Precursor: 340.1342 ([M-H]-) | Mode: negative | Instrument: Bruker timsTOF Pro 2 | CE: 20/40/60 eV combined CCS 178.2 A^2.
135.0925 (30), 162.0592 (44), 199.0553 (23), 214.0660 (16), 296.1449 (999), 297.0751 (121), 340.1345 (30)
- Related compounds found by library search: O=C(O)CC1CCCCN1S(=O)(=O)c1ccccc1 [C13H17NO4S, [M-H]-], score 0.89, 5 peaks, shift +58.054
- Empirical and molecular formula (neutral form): C15H23N3O4S
- Write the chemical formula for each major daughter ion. 296.1449 C14H22N3O2S-, 162.0592 C6H12NO2S-, 135.0925 C8H11N2-
- Neutral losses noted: CO2 (carbon dioxide) to 296.1449
- Suggested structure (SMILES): Cn1nc2c(c1S(=O)(=O)N1CCCCC1CC(=O)O)CCCC2
- Compound: 2-{1-[(2-methyl-4,5,6,7-tetrahydro-2H-indazol-3-yl)sulfonyl]piperidin-2-yl}acetic acid
